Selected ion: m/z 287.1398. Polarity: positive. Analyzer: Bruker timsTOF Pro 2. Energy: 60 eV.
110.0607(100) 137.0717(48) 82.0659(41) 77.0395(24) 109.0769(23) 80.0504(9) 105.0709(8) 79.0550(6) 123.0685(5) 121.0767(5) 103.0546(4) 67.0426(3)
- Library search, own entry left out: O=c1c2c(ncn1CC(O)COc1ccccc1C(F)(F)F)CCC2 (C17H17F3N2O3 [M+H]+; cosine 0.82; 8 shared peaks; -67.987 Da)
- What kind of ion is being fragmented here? [M+H]+
- Which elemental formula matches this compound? C16H18N2O3
- Which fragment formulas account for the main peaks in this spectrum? 137.0717 C7H9N2O+; 109.0769 C6H9N2+; 77.0395 C6H5+
- Can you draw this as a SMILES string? c1ccccc1OCC(O)Cn1cnc2c(c1=O)CCC2
